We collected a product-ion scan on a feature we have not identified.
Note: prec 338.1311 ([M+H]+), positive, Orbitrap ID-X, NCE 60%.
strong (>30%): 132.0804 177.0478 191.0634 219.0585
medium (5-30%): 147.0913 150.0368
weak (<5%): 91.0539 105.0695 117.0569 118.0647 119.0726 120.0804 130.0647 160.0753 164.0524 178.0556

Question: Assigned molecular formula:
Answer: C19H19N3OS
Question: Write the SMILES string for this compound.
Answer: Cc1cc2nc(SCC(=O)N3CCc4ccccc43)[nH]c2cc1C
